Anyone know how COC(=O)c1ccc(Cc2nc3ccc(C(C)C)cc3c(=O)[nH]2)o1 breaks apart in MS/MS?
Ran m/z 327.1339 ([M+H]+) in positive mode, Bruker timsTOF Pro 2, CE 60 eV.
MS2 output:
medium (5 to 30%): m/z 111.0443 [C6H7O2+] / 143.0732 / 182.0847 [C12H10N2+] / 196.0636 [C12H8N2O+] / 197.0705 [C12H9N2O+] / 225.1006 [C14H13N2O+] / 239.1185 [C15H15N2O+]
large (over 30%): m/z 209.0713 [C13H9N2O+] / 210.0791 [C13H10N2O+] / 223.0869 [C14H11N2O+]
